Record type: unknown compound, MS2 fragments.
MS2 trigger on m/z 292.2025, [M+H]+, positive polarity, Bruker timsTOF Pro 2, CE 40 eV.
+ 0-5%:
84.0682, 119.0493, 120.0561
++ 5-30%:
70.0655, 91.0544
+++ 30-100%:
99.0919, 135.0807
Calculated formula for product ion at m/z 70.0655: C4H8N+. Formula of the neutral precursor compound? C16H25N3O2. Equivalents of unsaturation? 6. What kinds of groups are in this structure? amide, methoxy, secondary amine, tertiary amine, benzene ring, piperazine. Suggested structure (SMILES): O=C(C1CNCCN1C)N(C)Cc1ccc(OC)c(C)c1. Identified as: N-[(4-methoxy-3-methylphenyl)methyl]-N,1-dimethylpiperazine-2-carboxamide.
